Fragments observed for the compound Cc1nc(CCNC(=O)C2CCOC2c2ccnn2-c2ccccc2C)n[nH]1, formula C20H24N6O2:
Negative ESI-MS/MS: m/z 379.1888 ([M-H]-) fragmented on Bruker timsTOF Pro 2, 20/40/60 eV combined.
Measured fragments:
strong (>30%): 379.189 [C20H23N6O2-] 96.058 [C4H6N3-] 125.084 [C5H9N4-] 349.179 [C19H21N6O-]
medium (5-30%): 108.057 [C5H6N3-] 361.179 [C20H21N6O-]
weak (<5%): 151.062 [C6H7N4O-] 95.049 [C6H7O-]
CCS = 188.9
